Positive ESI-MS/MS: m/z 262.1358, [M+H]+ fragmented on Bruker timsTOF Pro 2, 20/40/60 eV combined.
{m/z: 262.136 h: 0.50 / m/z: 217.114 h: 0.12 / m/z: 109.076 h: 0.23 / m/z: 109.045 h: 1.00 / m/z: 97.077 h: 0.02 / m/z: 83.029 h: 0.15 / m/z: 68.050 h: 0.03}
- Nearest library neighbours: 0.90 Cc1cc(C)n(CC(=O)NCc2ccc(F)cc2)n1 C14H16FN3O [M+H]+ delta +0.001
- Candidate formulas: C14H16FN3O (+3.0 ppm), C12H21FNO2P (-3.3 ppm), C14H19N3S (-5.5 ppm), C17H15N3 (+7.4 ppm); 13 CHNOPSFCl formulas within 10 ppm
- What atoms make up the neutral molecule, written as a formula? C14H16FN3O
- Formula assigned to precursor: C14H17FN3O+
- Exercise: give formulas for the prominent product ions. 109.076 C6H9N2+, 109.045 C7H6F+
- Diagnostic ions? 109.045 = fluorobenzyl
- SMILES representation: Cc1cc(C)n(CC(=O)NCc2ccccc2F)n1
